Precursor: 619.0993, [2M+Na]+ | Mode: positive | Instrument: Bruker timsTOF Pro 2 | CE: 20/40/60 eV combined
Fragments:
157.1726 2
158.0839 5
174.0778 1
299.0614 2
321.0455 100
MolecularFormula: C11H14N4O2S2. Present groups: sulfonamide, imidazole, thiazole. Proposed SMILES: c12nc(S(=O)(=O)Nc3nccs3)cn1C(C)CCC2.
